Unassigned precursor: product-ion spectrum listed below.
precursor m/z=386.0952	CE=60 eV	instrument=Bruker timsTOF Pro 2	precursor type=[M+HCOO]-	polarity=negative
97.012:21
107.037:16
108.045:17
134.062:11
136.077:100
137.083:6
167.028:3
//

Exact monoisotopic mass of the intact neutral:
341.0965
Fragment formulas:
167.028 C7H7N2OS-; 136.077 C8H10NO-; 134.062 C8H8NO-; 108.045 C6H6NO-; 97.012 C5H5S-
What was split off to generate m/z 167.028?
C9H14ClNO3
What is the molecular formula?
C15H20ClN3O2S
Note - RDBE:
7
What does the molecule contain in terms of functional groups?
lactam, urea, thiophene, aryl chloride
What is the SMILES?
O=C1CC2(NC(=O)NCCc3ccc(Cl)s3)CCCCC2N1
Which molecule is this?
rac-1-[(3aR,7aS)-2-oxo-octahydro-1H-indol-3a-yl]-3-[2-(5-chlorothiophen-2-yl)ethyl]urea
